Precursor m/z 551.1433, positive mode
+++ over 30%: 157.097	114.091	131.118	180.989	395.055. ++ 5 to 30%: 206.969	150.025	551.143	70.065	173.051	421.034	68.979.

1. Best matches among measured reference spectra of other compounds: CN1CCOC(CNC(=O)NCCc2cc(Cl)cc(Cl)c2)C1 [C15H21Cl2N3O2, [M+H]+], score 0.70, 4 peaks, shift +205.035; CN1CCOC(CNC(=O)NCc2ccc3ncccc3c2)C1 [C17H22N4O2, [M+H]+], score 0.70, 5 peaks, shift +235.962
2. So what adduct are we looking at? [M+H]+
3. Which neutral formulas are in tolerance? C25H23FN8O2S2 (-1.7 ppm), C24H28Cl2F4N4S (+2.2 ppm), C16H26ClF3N8O6S (+4.3 ppm); 357 CHNOPSFCl formulas within 5 ppm
4. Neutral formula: C25H23FN8O2S2
5. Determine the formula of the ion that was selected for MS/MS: C25H24FN8O2S2+
6. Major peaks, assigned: 395.055 C18H12FN6S2+, 180.989 C7H5N2S2+, 157.097 C7H13N2O2+, 131.118 C6H15N2O+, 114.091 C6H12NO+
7. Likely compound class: Organoheterocyclic compounds > Diazines > Pyridazines and derivatives
8. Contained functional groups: tertiary amine, urea, benzene ring, morpholine, thiazole, aryl fluoride
9. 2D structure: O=C(NCCN1CCOCC1)Nc1nc2ccc(Sc3nnc4ccc(-c5ccc(F)cc5)nn34)cc2s1
10. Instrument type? Orbitrap ID-X
11. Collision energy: NCE 15/20/60 merged
